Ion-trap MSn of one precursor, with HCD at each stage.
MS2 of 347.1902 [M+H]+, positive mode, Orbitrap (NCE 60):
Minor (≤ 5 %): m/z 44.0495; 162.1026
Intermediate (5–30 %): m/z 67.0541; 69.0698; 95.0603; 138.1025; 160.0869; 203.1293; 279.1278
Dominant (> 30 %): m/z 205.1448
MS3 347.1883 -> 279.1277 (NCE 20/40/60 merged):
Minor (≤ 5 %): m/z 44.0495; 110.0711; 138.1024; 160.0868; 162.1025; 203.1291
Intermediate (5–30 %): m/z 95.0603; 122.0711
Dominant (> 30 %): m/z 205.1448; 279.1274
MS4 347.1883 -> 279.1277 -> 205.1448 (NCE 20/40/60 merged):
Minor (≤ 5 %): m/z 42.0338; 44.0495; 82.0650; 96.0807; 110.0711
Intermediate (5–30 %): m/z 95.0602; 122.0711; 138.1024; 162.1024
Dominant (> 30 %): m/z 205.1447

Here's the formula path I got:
C18H27N4OS+ -(C5H8)-> C13H19N4OS+ -(C2H2OS)-> C11H17N4+
1. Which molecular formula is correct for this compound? C18H26N4OS
2. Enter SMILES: Cc1ccc(N2CC3CN(C(=O)CSC4CCCC4)CC3C2)nn1
